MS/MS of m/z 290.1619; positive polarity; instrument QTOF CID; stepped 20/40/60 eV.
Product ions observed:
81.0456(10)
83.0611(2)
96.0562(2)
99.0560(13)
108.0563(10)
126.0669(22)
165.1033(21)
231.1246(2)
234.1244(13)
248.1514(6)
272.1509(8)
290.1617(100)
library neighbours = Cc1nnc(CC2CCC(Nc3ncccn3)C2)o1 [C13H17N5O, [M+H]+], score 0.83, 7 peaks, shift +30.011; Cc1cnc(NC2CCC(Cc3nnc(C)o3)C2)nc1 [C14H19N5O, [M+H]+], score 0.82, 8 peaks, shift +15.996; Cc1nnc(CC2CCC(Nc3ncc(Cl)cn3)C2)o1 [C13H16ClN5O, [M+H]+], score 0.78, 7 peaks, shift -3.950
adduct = [M+H]+
formula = C14H19N5O2
precursor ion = C14H20N5O2+
fragments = 165.1033 C9H13N2O+, 126.0669 C5H8N3O+, 99.0560 C4H7N2O+
smiles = Cc1nnc(CC2CCC(Nc3nccc(CO)n3)C2)o1
